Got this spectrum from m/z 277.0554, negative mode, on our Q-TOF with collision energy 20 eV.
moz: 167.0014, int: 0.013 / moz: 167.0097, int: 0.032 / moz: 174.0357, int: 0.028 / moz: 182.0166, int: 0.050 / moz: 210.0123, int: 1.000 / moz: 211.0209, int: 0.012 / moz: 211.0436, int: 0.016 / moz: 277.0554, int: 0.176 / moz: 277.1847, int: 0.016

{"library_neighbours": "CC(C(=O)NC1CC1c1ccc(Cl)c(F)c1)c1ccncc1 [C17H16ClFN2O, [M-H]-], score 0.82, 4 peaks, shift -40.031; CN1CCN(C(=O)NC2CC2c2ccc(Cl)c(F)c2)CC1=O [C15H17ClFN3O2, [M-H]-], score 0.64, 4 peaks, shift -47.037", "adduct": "[M-H]-", "formula": "C14H12ClFN2O", "fragments": "210.0123 C10H6ClFNO-; 182.0166 C9H6ClFN-", "smiles": "N#CC1(C(=O)NC2CC2c2ccc(Cl)c(F)c2)CC1"}
